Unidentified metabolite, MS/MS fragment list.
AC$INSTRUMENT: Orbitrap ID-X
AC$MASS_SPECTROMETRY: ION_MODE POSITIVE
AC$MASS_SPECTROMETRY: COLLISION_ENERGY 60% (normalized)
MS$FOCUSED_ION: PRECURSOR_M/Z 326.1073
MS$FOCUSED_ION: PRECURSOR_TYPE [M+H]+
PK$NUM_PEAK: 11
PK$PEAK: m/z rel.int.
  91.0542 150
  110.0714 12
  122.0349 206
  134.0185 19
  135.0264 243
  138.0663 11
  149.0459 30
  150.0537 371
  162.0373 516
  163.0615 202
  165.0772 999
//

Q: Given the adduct [M+H]+, what is the neutral mass? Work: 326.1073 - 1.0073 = 325.1000 Da.
Formula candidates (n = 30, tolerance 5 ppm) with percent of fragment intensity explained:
C10H14F3N5O4 +0.7 ppm, 82%
C16H15N5OS +0.9 ppm, 100%
C13H16FN5O2S -2.6 ppm, 100%
C13H13F2N5O3 +4.2 ppm, 72%
Coverage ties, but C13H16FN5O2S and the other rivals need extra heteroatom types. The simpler C16H15N5OS is right (+0.9 ppm; RDBE 12).
Peak-by-peak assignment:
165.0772 C7H9N4O+, loss of C9H7NS
163.0615 C7H7N4O+, loss of C9H9NS
162.0373 C9H8NS+, loss of C7H8N4O
150.0537 C6H6N4O+, loss of C10H10NS
122.0349 C5H4N3O+, loss of C11H12N2S
Annotation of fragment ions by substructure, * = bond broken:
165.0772 *C(=O)Nc1cnc(N(C)C)nc1
163.0615 *C(=O)Nc1cnc(N(C)C)nc1
162.0373 *c1nc(-c2ccccc2)cs1
122.0349 *C(=O)Nc1cnc(*)nc1
The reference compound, CN(C)c1ncc(NC(=O)c2nc(-c3ccccc3)cs2)cn1, has the formula C16H15N5OS.
